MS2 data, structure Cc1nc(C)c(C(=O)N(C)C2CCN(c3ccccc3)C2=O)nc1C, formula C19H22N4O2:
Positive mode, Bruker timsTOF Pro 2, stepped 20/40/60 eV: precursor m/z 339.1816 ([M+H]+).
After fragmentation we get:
strong (>30%): 121.077 339.182
medium (5-30%): 80.051 123.093 149.072 206.129
weak (<5%): 106.066 189.103
CCS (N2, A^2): 175.3
